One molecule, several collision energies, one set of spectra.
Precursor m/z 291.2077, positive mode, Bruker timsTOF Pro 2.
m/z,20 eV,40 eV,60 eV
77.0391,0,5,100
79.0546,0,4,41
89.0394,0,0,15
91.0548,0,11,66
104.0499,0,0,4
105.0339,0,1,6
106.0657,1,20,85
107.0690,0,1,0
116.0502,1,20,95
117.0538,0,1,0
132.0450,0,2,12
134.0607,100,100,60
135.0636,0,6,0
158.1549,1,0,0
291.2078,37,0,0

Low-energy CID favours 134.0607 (C8H8NO+), whereas high-energy CID favours 77.0391 (C6H5+).
- which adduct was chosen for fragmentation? [M+H]+
- For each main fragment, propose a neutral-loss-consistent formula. 134.0607 C8H8NO+; 132.0450 C8H6NO+; 116.0502 C8H6N+; 106.0657 C7H8N+; 91.0548 C7H7+; 89.0394 C7H5+; 79.0546 C6H7+; 77.0391 C6H5+
- Formula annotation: C17H26N2O2
- Structure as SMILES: CNc1ccccc1C(=O)NCC1CCCOC1C(C)C
